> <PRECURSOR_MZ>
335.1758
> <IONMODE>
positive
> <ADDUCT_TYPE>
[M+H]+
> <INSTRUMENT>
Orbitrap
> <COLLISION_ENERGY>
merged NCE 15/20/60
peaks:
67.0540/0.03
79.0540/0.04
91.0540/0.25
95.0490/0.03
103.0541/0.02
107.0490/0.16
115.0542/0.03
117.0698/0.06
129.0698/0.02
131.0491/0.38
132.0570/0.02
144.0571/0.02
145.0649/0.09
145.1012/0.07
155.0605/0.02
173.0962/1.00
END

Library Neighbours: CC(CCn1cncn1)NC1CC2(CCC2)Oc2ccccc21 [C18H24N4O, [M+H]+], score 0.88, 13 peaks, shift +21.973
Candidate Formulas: C21H22N2O2 (+1.2 ppm), C11H20F2N8O2 (+2.4 ppm), C10H25ClF2N6O2 (-3.1 ppm), C20H27ClO2 (-4.3 ppm); 20 CHNOPSFCl formulas within 5 ppm
Formula: C21H22N2O2
Smiles: N#Cc1ccc(OCCNC2CC3(CCC3)Oc3ccccc32)cc1
